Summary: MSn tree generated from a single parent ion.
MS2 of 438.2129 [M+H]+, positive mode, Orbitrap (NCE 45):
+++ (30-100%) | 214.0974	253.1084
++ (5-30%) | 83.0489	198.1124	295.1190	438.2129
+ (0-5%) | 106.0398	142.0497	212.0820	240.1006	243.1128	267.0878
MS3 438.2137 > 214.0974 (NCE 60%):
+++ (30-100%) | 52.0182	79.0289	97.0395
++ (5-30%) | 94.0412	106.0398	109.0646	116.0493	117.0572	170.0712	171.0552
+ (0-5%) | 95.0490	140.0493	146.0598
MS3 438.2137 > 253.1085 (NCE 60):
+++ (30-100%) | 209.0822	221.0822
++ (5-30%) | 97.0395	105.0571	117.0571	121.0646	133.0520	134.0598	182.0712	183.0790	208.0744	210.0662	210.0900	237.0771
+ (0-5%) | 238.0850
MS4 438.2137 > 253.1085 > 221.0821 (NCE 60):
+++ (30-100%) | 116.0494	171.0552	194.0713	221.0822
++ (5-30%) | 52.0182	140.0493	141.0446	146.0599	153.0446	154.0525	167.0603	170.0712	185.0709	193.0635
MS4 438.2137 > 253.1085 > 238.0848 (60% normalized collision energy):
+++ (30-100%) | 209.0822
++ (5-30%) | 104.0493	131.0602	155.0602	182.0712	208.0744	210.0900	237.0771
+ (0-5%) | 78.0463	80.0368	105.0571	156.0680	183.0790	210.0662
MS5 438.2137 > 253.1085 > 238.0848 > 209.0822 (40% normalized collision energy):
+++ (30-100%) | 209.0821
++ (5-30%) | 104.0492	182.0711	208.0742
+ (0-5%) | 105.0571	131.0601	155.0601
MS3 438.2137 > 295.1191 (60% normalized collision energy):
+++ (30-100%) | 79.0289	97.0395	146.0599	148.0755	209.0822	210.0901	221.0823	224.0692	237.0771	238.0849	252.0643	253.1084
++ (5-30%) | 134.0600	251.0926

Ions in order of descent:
C23H28N5O4+ -(C9H15NO3)-> C14H13N4O+ -(CH4O)-> C13H9N4+
C23H28N5O4+ -(C9H15NO3)-> C14H13N4O+ -(CH3)-> C13H10N4O+ -(CHO)-> C12H9N4+
C23H28N5O4+ -(C7H13NO2)-> C16H15N4O2+
FORMULA	C23H27N5O4
CLASS	Organoheterocyclic compounds > Azoles
SMILES	COc1ccc(-c2nc3cnccn3c2NCCC(=O)N2CCC3(CC2)OCCO3)cc1
NAME	1-{1,4-DIOXA-8-AZASPIRO[4.5]DECAN-8-YL}-3-{[2-(4-METHOXYPHENYL)IMIDAZO[1,2-A]PYRAZIN-3-YL]AMINO}PROPAN-1-ONE
